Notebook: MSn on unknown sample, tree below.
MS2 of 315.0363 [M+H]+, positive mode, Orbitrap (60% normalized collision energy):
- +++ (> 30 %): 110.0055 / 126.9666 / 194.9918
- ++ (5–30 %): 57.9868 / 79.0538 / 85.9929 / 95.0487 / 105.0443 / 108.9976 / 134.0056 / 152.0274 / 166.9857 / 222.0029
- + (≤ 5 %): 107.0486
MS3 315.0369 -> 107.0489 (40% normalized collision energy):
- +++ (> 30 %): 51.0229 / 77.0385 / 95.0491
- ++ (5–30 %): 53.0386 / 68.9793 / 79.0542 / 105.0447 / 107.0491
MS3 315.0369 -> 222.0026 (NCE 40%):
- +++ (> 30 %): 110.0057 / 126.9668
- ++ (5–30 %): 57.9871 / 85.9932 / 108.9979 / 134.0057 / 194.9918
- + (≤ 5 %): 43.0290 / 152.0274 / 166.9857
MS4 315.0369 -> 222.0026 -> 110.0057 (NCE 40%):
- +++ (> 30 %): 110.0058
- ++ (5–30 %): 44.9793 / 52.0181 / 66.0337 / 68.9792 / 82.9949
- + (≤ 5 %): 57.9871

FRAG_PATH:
C14H11N4OS2+ -(C7H4N4S2)-> C7H7O+
C14H11N4OS2+ -(C6H5O)-> C8H6N4S2+
- Identify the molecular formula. C14H10N4OS2
- Library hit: 6-(phenoxymethyl)-3-(thiophen-2-yl)[1,2,4]triazolo[3,4-b][1,3,4]thiadiazole
- SMILES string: c1ccc(OCc2nn3c(-c4cccs4)nnc3s2)cc1
